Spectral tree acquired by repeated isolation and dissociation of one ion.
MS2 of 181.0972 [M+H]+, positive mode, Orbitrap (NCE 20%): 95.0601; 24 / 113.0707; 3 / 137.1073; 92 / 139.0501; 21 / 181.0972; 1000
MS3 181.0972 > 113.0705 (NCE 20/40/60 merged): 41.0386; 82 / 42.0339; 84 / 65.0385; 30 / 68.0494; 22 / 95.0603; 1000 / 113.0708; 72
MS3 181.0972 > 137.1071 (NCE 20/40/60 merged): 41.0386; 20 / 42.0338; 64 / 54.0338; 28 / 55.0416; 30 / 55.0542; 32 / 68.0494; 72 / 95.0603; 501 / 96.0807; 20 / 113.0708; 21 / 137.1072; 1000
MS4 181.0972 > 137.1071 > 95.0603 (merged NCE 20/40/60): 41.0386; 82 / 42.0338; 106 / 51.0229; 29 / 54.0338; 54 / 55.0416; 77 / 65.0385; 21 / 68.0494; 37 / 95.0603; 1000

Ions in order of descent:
C9H13N2O2+ -(C4H4O)-> C5H9N2O+
C9H13N2O2+ -(CO2)-> C8H13N2+ -(C3H6)-> C5H7N2+
{"formula": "C9H12N2O2", "smiles": "C1CCCc2nn(C)c(C(=O)O)c21", "name": "2-Methyl-4,5,6,7-tetrahydro-2H-indazole-3-carboxylic acid"}
